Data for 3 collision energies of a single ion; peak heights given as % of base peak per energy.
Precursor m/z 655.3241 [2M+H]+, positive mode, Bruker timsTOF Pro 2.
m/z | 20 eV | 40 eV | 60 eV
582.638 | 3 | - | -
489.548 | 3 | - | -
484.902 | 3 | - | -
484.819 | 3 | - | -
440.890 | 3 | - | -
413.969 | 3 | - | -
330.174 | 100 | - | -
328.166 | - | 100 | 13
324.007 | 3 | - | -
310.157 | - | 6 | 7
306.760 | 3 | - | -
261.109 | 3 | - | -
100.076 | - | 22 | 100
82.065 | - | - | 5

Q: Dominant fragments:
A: 328.166 C18H22N3O3+, 100.076 C5H10NO+
Q: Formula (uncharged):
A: C18H21N3O3
Q: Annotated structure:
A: O=C(NC1Cc2ccccc2C1)c1coc(CN2CCC(O)C2)n1
